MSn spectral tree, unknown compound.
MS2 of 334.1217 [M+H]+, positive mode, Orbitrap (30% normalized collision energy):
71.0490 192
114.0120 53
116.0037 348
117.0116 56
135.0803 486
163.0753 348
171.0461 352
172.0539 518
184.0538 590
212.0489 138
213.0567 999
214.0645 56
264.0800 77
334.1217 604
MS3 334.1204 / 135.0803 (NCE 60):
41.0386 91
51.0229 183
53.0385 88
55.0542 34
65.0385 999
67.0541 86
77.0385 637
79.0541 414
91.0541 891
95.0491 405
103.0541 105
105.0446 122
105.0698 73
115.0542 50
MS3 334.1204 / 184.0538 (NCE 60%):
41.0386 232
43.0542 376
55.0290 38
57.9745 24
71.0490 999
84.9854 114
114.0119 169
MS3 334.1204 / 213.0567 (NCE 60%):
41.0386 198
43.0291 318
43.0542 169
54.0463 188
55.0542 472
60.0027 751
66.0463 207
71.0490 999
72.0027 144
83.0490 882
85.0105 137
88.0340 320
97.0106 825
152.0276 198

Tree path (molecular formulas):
C16H20N3O3S+, minus C7H9N3O2S gives C9H11O+
C16H20N3O3S+, minus C9H10O2 gives C7H10N3OS+
C16H20N3O3S+, minus C8H9O gives C8H11N3O2S+
FORMULA: C16H19N3O3S
SMILES: Cc1cccc(C)c1OCC(=O)Nc1nnc(C2CCCO2)s1
NAME: 2-(2,6-dimethylphenoxy)-N-(5-tetrahydro-2-furanyl-1,3,4-thiadiazol-2-yl)acetamide
